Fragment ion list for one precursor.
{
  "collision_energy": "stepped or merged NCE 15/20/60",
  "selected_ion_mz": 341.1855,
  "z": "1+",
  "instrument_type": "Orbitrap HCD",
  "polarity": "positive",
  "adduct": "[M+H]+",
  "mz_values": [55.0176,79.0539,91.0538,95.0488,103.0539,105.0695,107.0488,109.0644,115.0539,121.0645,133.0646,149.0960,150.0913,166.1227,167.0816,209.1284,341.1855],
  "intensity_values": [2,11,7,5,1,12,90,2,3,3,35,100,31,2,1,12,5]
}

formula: C20H24N2O3
smiles: CC(C)Oc1ccccc1CNC(=O)NC1c2ccccc2CC1O
